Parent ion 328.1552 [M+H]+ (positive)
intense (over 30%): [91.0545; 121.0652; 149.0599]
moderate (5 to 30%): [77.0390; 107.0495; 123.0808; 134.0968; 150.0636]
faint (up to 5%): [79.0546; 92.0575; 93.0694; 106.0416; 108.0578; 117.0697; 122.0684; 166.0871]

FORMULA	C19H21NO4
FRAGMENTS	149.0599 C9H9O2+; 123.0808 C8H11O+; 121.0652 C8H9O+; 91.0545 C7H7+; 77.0390 C6H5+
DIAGNOSTIC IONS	77.0390 = phenyl
SMILES	CCC(NC(=O)c1ccc(C)c(OC)c1)(C(=O)O)c1ccccc1
NAME	2-[(3-methoxy-4-methylphenyl)formamido]-2-phenylbutanoic acid
INSTRUMENT	Bruker timsTOF Pro 2
COLLISION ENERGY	40 eV
CCS	177.7
